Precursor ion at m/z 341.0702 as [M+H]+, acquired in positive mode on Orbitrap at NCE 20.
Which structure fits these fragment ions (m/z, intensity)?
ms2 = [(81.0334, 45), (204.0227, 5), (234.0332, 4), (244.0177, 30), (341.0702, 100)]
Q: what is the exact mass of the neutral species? 340.0630
What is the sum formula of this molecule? C16H12N4O3S
Q: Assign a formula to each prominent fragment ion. 244.0177 C11H6N3O2S+; 204.0227 C9H6N3OS+; 81.0334 C5H5O+
Q: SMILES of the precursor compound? O=C(Cn1cnc2c(sc3ncccc32)c1=O)NCc1ccco1
